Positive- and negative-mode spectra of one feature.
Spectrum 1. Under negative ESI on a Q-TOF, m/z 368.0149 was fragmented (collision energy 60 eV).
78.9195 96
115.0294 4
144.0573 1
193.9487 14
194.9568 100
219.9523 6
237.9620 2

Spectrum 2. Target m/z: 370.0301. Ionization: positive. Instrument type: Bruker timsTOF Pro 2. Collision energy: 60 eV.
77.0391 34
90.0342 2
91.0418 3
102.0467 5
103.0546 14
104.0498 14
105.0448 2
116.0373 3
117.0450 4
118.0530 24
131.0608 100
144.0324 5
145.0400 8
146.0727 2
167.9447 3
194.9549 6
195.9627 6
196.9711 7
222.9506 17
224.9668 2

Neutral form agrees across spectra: 369.0222 from 368.0149 as [M-H]-; 369.0228 from 370.0301 as [M+H]+.
Question: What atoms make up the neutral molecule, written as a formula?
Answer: C16H12BrN5O
Question: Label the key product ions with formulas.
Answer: from the [M+H]+ precursor, 222.9506 C8H4BrN2O+, 145.0400 C8H5N2O+, 131.0608 C8H7N2+, 118.0530 C7H6N2+, 77.0391 C6H5+
Question: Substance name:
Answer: 5-bromo-N-[(2H-indazol-6-yl)methyl]-1H-pyrrolo[2,3-b]pyridine-3-carboxamide
Question: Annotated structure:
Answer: O=C(NCc1ccc2c[nH]nc2c1)c1c[nH]c2ncc(Br)cc12
